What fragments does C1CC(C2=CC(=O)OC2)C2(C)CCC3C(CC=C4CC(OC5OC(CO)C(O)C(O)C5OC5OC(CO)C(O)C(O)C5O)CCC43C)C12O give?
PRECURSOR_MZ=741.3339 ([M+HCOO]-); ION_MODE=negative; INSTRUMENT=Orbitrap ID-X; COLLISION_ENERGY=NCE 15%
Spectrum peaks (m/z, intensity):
```
[89.0241, 41] = C3H5O3-
[161.0454, 40] = C6H9O5-
[179.0555, 176] = C6H11O6-
[221.0653, 63] = C8H13O7-
[263.0756, 95] = C10H15O8-
[695.3263, 1000] = C35H51O14-
```
